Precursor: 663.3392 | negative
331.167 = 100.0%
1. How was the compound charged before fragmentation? [2M-H]-
2. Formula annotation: C18H24N2O4
3. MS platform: Bruker timsTOF Pro 2
4. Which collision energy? 20 eV
5. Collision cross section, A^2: 256.8
